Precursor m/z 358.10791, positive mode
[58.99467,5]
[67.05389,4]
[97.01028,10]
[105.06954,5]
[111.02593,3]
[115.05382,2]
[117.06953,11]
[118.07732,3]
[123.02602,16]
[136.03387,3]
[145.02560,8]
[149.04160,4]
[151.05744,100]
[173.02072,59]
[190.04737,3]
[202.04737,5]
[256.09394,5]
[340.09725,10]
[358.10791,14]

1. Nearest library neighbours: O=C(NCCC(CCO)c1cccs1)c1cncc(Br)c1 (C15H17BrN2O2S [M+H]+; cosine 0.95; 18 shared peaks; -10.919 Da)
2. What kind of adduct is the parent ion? [M+H]+
3. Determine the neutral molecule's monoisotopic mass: 357.1010
4. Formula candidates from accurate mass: C17H18F3NO2S (-1.1 ppm), C9H20ClF4N5OS (-1.9 ppm), C12H13F2N7O4 (+2.6 ppm); 48 CHNOPSFCl formulas within 5 ppm
5. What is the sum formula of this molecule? C17H18F3NO2S
6. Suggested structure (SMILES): C(CCO)(CCNC(=O)c1cccc(C(F)(F)F)c1)c1ccsc1
7. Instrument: Orbitrap ID-X
8. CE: NCE 20/30/60 merged
